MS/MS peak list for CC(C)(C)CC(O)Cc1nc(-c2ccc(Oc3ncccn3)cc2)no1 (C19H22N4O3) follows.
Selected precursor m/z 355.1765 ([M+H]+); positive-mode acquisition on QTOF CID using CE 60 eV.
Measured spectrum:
89.039 ... 7
90.034 ... 15
97.040 ... 6
101.039 ... 7
116.050 ... 38
128.050 ... 14
129.054 ... 19
130.066 ... 25
142.054 ... 18
143.061 ... 22
144.064 ... 12
155.061 ... 53
170.072 ... 100
171.058 ... 91
184.085 ... 5
186.068 ... 8
198.067 ... 48
213.078 ... 14
214.064 ... 13
